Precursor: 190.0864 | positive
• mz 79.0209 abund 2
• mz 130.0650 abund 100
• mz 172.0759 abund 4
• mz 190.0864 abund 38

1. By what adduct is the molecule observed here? [M+H]+
2. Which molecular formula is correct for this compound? C11H11NO2
3. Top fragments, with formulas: 172.0759 C11H10NO+; 130.0650 C9H8N+
4. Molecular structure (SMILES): O=C(O)CCn1ccc2ccccc21
5. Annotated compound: 3-(1H-indol-1-yl)propanoic acid
6. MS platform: Orbitrap ID-X
7. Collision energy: NCE 20%
